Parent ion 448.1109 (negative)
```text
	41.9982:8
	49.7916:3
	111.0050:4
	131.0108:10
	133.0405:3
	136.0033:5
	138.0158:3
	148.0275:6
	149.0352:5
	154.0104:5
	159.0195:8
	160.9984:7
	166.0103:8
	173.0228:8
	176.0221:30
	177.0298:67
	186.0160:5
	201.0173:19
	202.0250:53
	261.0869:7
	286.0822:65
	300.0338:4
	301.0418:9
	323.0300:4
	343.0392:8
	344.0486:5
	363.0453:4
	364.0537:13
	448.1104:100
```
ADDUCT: [M-H]-
FORMULA: C21H18F3N3O5
FRAGMENTS: 286.0822 C14H12N3O4-, 202.0250 C9H4N3O3-, 177.0298 C8H5N2O3-, 176.0221 C8H4N2O3-, 166.0103 C8H2F2NO-, 160.9984 C7HN2O3-, 159.0195 C8H3N2O2-, 41.9982 CNO-
SMILES: O=C(NCc1c(F)cc(F)cc1F)c1cn2c(c(O)c1=O)C(=O)N1C3CCC(C3)OC1C2
NAME: Bictegravir
INSTRUMENT: Orbitrap ID-X
COLLISION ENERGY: stepped or merged NCE 20/45/60
